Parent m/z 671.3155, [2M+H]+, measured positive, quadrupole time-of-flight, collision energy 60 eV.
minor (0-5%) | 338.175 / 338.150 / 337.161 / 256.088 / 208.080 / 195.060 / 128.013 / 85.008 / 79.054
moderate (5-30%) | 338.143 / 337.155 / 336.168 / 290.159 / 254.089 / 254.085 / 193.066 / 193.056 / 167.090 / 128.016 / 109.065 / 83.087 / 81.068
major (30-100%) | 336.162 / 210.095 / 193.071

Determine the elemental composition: C18H25NO3S
Annotated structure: C(=O)(NC1CCC(C(=O)O)CC1)c1csc(C2CCCCC2)c1
